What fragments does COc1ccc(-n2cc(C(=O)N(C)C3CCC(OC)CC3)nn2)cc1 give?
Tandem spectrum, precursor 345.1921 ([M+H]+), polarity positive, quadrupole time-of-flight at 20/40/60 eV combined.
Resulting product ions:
peak_mz:79.054 I:23
peak_mz:81.070 I:94
peak_mz:113.096 I:15
peak_mz:117.057 I:17
peak_mz:133.053 I:100
peak_mz:136.076 I:16
peak_mz:148.076 I:65
peak_mz:162.090 I:23
peak_mz:174.055 I:55
peak_mz:176.071 I:36
peak_mz:233.104 I:44
peak_mz:317.186 I:15
Collision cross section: 183.5
